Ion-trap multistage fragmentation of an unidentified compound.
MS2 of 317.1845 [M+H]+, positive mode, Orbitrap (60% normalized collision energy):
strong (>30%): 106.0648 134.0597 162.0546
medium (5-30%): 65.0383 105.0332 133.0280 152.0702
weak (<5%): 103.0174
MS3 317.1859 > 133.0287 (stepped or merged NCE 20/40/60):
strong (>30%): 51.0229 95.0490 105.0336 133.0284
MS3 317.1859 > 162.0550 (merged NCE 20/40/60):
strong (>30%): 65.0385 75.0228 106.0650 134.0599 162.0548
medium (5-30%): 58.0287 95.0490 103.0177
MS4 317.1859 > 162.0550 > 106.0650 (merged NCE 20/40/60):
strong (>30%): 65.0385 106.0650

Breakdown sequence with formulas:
C18H25N2O3+ -(C10H20N2O)-> C8H5O2+
C18H25N2O3+ -(C9H17NO)-> C9H8NO2+ -(C2O2)-> C7H8N+
Deduce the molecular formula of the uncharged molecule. C18H24N2O3
Molecular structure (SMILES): CNC(=O)c1cccc(C(=O)N2CCC(C3CCOCC3)C2)c1
